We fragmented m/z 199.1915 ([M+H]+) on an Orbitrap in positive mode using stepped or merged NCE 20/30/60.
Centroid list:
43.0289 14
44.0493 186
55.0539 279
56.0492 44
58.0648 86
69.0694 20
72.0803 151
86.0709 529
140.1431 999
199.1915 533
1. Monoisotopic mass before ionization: 198.1844
2. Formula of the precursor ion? C10H23N4+
3. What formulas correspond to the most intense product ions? 140.1431 C9H18N+; 86.0709 C3H8N3+; 72.0803 C4H10N+; 55.0539 C4H7+; 44.0493 C2H6N+
4. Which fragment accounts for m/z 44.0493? C2H6N+
5. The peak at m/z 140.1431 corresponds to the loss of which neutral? CH5N3
6. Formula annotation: C10H22N4
7. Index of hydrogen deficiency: 2
8. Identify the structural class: Guanidines
9. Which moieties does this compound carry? tertiary amine, guanidine, long alkyl chain
10. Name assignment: guanethidine sulfate
11. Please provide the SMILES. NC(N)=NCCN1CCCCCCC1
